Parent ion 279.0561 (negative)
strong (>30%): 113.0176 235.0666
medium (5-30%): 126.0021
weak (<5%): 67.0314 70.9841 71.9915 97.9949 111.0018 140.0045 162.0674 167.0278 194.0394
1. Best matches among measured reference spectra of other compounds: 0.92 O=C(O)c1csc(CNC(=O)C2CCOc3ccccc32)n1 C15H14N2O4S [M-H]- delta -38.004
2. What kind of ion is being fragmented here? [M-H]-
3. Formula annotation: C11H12N4O3S
4. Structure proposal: CC(C(=O)NCc1nc(C(=O)O)cs1)n1cccn1
5. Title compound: 2-{[2-(1H-pyrazol-1-yl)propanamido]methyl}-1,3-thiazole-4-carboxylic acid
6. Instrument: Bruker timsTOF Pro 2
7. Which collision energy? 20/40/60 eV combined
8. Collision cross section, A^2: 161.6
